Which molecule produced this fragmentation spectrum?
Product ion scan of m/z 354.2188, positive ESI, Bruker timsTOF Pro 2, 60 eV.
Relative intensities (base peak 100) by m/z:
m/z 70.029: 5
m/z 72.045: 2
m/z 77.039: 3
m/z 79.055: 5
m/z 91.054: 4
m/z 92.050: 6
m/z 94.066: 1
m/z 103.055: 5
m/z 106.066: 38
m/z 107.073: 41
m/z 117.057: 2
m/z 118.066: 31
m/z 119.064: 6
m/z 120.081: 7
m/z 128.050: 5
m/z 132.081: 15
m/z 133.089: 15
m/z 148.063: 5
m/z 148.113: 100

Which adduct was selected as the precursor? [M+H]+. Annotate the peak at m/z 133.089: C9H11N+. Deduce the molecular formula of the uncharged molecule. C21H27N3O2. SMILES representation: Cc1cccnc1C(NC(=O)N1CCOCC1c1ccccc1)C(C)C. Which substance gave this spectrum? N-[2-methyl-1-(3-methylpyridin-2-yl)propyl]-3-phenylmorpholine-4-carboxamide.
